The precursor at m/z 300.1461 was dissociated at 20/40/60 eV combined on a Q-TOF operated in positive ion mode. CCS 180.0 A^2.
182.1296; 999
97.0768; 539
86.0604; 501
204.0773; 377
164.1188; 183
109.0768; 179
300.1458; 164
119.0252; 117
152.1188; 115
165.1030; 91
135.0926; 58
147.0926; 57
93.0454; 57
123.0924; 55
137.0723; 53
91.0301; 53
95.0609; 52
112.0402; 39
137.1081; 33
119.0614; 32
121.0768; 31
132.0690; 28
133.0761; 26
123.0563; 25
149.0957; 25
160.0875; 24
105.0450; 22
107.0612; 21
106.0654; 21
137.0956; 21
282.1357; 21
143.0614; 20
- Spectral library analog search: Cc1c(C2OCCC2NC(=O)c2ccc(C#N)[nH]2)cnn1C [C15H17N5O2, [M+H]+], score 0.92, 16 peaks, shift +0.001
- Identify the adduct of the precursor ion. [M+H]+
- Formulas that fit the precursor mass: C15H17N5O2 (+2.0 ppm), C9H22ClN5O4 (+9.3 ppm), C8H22N5O5P (+9.9 ppm); 25 CHNOPSFCl formulas within 10 ppm
- Chemical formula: C15H17N5O2
- Identify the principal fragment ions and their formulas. 204.0773 C10H10N3O2+, 182.1296 C9H16N3O+, 164.1188 C9H14N3+, 97.0768 C5H9N2+, 86.0604 C4H8NO+
- Structure, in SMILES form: Cc1c(C2OCCC2NC(=O)c2cc(C#N)c[nH]2)cnn1C
